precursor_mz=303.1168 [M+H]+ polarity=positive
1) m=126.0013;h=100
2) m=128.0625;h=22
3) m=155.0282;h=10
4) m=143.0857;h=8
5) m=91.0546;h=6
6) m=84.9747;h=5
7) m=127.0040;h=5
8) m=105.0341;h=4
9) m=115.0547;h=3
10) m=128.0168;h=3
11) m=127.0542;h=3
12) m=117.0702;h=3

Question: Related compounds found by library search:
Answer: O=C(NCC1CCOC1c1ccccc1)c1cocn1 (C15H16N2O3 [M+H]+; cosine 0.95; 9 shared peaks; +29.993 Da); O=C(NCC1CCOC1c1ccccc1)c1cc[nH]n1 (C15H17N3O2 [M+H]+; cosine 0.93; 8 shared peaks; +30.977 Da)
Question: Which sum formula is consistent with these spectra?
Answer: C16H18N2O2S
Question: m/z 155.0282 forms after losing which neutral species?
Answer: C10H12O
Question: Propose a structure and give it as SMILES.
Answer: Cc1nscc1C(=O)NCC1CCOC1c1ccccc1
Question: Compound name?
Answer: 3-methyl-N-{[(2S,3R)-2-phenyloxolan-3-yl]methyl}-1,2-thiazole-4-carboxamide
Question: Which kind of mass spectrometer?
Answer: Bruker timsTOF Pro 2
Question: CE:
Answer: 40 eV
Question: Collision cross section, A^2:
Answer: 169.8
